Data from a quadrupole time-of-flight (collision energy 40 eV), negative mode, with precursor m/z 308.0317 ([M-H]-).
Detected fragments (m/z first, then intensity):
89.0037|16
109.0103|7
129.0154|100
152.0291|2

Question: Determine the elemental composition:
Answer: C13H9F2N3O2S
Question: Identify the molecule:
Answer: 2,4-difluoro-6-hydroxy-N-({imidazo[2,1-b][1,3]thiazol-6-yl}methyl)benzamide
Question: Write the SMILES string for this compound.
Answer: c1(F)cc(F)cc(O)c1C(=O)NCc1cn2ccsc2n1
